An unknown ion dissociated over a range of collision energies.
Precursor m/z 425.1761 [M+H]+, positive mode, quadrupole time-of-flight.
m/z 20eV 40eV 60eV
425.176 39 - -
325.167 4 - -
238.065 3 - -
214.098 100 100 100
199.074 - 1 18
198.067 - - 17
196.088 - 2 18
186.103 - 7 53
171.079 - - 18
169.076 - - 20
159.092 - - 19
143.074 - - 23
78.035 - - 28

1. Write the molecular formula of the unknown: C21H24N6O2S
2. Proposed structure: c1cccc(-n2ncc(C(=O)N3CCCC(C(=O)Nc4nccs4)C3)c2C(C)C)n1
3. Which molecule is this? 1-[5-(propan-2-yl)-1-(pyridin-2-yl)-1H-pyrazole-4-carbonyl]-N-(1,3-thiazol-2-yl)piperidine-3-carboxamide
